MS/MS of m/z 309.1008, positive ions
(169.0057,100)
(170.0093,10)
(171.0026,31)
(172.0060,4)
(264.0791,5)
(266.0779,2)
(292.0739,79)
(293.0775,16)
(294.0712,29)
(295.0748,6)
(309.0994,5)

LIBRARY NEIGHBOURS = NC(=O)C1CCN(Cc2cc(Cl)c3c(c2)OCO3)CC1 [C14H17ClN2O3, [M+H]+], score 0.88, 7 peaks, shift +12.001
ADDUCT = [M+H]+
NEUTRAL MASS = 308.0928
FORMULA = C15H17ClN2O3
SMILES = COc1cc(Cl)ccc1C(=O)N1C2CCC1(C(N)=O)CC2
INSTRUMENT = Bruker timsTOF Pro 2
COLLISION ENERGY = 20 eV
CCS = 168.1
